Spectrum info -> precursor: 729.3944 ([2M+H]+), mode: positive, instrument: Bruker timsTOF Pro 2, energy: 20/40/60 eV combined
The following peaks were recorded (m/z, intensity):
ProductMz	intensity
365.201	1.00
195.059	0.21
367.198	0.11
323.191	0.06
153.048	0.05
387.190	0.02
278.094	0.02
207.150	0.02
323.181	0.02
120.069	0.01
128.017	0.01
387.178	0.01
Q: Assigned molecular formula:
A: C18H28N4O2S
Q: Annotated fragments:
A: 323.191 C16H27N4OS+; 195.059 C9H11N2OS+; 153.048 C7H9N2S+
Q: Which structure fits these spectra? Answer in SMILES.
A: CC(=O)N(c1nc(CNC2CCC(=O)NC2C(C)(C)C)cs1)C1CC1
